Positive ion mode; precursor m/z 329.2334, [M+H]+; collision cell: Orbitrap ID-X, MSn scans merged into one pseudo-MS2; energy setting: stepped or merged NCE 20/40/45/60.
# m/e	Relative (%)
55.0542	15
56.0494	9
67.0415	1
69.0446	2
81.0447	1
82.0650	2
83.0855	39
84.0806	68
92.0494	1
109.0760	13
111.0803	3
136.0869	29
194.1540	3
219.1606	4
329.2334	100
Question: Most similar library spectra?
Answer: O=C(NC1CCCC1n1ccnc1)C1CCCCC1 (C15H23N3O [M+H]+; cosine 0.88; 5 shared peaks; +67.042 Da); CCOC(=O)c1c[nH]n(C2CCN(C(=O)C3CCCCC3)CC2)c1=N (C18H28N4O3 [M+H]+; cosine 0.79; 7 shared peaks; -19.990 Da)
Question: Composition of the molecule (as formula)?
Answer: C19H28N4O
Question: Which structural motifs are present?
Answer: amide; piperidine; pyrimidine
Question: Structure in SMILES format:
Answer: O=C(C1CCCCC1)N1CCC(N(c2ccncn2)C2CC2)CC1
